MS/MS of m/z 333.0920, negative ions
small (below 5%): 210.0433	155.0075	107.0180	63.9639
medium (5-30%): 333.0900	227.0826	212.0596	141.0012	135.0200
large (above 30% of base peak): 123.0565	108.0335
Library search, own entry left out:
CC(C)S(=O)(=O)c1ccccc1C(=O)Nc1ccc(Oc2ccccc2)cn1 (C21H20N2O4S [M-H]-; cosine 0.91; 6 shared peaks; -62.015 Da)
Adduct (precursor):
[M-H]-
Formula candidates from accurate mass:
C16H18N2O4S (+1.6 ppm), C17H11FN6O (+4.3 ppm), C7H17F3N8S2 (+6.9 ppm), C10H18ClF3N4O3 (-8.0 ppm); 87 CHNOPSFCl formulas within 10 ppm
Formula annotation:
C16H18N2O4S
Translate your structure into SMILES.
COc1ccc(NC(=O)c2ccccc2S(=O)(=O)C(C)C)cn1
Instrument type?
Bruker timsTOF Pro 2
Which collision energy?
stepped 20/40/60 eV
CCS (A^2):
178.1
